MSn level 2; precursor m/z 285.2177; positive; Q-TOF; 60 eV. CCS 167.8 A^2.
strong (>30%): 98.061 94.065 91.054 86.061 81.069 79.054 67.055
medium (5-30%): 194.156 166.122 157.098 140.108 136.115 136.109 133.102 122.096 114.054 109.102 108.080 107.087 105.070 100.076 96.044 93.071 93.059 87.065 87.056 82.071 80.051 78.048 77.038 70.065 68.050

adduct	[M+H]+
neutral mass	284.2100
candidate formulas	C15H28N2O3 (+1.5 ppm), C13H25FN6 (-7.2 ppm), C15H28F4 (-8.1 ppm); 4 CHNOPSFCl formulas within 10 ppm
formula	C15H28N2O3
fragments	98.061 C5H8NO+; 91.054 C7H7+; 86.061 C4H8NO+; 79.054 C6H7+; 67.055 C5H7+
rdbe	3
smiles	CNC(=O)C1CN(CC2(OC)CCCCCC2)CCO1
